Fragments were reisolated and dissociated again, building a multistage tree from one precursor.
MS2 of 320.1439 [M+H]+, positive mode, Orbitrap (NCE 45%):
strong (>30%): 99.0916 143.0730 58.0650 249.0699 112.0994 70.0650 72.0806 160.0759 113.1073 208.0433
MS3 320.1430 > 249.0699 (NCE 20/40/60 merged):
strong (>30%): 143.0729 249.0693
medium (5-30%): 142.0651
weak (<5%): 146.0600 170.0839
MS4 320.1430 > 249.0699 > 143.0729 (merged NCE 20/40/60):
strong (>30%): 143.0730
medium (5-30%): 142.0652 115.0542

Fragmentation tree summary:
C16H22N3O2S+ -(C4H9N)-> C12H13N2O2S+ -(C2H4NO2S)-> C10H9N+
Question: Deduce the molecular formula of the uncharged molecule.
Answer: C16H21N3O2S
Question: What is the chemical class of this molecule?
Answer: Isoquinolines and derivatives
Question: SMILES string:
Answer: c1ncc(C)c2c(S(=O)(=O)N3CCCNCC3C)cccc12
